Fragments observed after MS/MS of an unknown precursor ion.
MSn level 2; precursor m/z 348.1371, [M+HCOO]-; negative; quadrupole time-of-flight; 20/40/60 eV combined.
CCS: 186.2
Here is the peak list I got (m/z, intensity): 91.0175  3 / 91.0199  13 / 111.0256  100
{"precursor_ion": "C17H19FN3O4-", "formula": "C16H18FN3O2", "rdbe": "9", "smiles": "CC(CNC(=O)NCc1cccnc1)Oc1cccc(F)c1"}
